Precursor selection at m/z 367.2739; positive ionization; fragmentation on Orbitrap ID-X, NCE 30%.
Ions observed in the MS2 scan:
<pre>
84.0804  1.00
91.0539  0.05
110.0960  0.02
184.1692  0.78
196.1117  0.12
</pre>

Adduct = [M+H]+
Candidate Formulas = C14H32F2N8O (-0.2 ppm), C16H38N4O3S (+0.4 ppm), C24H34N2O (-1.3 ppm), C21H35FN2O2 (-4.5 ppm), C18H39ClN2O3 (+4.6 ppm); 8 CHNOPSFCl formulas within 5 ppm
Formula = C24H34N2O
Rdbe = 9
Smiles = CC(C)COCC(CN(Cc1ccccc1)c1ccccc1)N1CCCC1
Name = bepridil
